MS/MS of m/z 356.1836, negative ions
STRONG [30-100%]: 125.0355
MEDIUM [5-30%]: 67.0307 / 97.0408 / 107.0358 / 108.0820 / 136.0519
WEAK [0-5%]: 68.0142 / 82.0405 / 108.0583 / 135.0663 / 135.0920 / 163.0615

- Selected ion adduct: [M-H]-
- what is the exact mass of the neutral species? 357.1913
- Anyone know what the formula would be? C17H23N7O2
- Identify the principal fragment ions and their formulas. 136.0519 C6H6N3O-; 125.0355 C5H5N2O2-; 108.0583 C5H6N3-; 107.0358 C4H3N4-; 97.0408 C4H5N2O-; 82.0405 C3H4N3-; 67.0307 C3H3N2-
- Propose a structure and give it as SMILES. CNC(=O)C1Cn2c(C)nnc2CN1C(=O)c1ccnn1C1CCCC1
- MS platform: Bruker timsTOF Pro 2
- Collision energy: 60 eV
- Collision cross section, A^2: 185.1
